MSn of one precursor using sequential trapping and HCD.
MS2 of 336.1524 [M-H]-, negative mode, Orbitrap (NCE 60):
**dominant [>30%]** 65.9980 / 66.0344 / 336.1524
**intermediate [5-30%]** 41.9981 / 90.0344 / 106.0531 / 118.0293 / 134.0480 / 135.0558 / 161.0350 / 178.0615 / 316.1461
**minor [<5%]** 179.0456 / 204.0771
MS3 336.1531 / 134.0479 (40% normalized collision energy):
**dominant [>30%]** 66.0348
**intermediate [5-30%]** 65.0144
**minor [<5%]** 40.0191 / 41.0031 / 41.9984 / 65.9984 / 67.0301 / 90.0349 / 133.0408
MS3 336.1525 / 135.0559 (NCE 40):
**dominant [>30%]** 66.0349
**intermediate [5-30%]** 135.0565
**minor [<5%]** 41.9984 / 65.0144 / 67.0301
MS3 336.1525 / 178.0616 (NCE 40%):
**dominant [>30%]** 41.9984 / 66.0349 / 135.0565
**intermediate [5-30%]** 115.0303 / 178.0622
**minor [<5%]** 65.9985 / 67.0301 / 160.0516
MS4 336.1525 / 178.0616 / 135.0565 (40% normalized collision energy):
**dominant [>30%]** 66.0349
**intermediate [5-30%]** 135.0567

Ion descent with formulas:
C17H20F2N3O2-, minus C10H14F2NO gives C7H6N2O-
C17H20F2N3O2-, minus C10H13F2NO gives C7H7N2O-
C17H20F2N3O2-, minus C9H12F2 gives C8H8N3O2-, minus CHNO gives C7H7N2O-
{"formula": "C17H21F2N3O2", "smiles": "O=C(c1cnc(C2CC2)[nH]c1=O)N1C2CCC1CC(CC(F)F)C2"}
